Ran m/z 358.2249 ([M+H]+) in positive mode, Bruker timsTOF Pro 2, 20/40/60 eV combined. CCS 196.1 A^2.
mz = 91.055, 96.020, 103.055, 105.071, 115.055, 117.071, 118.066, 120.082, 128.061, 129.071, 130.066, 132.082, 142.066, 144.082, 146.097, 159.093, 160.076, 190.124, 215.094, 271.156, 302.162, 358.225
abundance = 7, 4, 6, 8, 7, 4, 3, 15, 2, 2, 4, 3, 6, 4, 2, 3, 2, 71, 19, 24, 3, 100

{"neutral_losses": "C4H9NO (morpholine) to 271.156", "formula": "C19H27N5O2", "smiles": "CC(C)(C)n1cc(C(=O)NC(CN2CCOCC2)c2ccccc2)nn1"}
